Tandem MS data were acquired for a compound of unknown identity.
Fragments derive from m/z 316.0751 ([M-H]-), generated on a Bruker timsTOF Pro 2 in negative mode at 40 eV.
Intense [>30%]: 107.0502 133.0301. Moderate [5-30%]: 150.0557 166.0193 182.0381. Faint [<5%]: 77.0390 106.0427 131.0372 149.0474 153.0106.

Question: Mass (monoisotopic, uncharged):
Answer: 317.0819
Question: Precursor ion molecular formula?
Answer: C17H15ClNO3-
Question: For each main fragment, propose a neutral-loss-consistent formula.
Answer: 182.0381 C9H9ClNO-; 166.0193 C9H7ClO-; 150.0557 C8H8NO2-; 133.0301 C8H5O2-; 107.0502 C7H7O-
Question: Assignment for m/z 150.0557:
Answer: C8H8NO2-
Question: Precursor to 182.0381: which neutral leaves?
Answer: C8H6O2
Question: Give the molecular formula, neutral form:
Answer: C17H16ClNO3
Question: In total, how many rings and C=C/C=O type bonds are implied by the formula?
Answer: 10
Question: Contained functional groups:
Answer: amide, phenol, benzene ring, aryl chloride
Question: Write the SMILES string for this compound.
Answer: O=C(Cc1ccccc1O)NCc1cc(Cl)cc2c1OCC2
Question: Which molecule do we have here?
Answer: N-[(5-chloro-2,3-dihydro-1-benzofuran-7-yl)methyl]-2-(2-hydroxyphenyl)acetamide
